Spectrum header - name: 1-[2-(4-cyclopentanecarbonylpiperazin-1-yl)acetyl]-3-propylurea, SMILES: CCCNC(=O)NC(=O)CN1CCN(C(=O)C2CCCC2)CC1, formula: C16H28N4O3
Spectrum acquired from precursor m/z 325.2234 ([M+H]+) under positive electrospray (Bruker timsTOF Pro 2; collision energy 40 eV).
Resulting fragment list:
69.070, 48 "C5H9+"
70.066, 4 "C4H8N+"
84.069, 4 "C4H8N2+"
97.065, 10 "C6H9O+"
99.092, 100 "C5H11N2+"
101.035, 3 "C3H5N2O2+"
127.050, 6 "C5H7N2O2+"
143.082, 4 "C6H11N2O2+"
144.114, 12 "C6H14N3O+"
170.093, 90 "C7H12N3O2+"
195.148, 3 "C11H19N2O+"
CCS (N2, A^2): 189.8
